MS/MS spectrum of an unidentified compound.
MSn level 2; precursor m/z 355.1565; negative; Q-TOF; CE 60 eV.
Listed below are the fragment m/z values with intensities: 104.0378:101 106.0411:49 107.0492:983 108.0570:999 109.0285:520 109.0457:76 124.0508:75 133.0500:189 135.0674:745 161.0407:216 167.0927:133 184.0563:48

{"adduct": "[M-H]-", "neutral_mass": "356.1649", "precursor_ion": "C19H20FN4O2-", "fragments": "167.0927 C7H11N4O-; 161.0407 C10H6FO-; 135.0674 C6H7N4-; 133.0500 C6H5N4-; 109.0457 C7H6F-; 108.0570 C5H6N3-; 107.0492 C7H7O-; 104.0378 C6H4N2-", "formula": "C19H21FN4O2", "rdbe": "11", "groups": "methoxy, tertiary amine, benzene ring, pyrrolidine, furan, aryl fluoride", "smiles": "COC1CN(Cc2ccc(-c3ccc(F)cc3C)o2)CC1c1c[nH]nn1"}
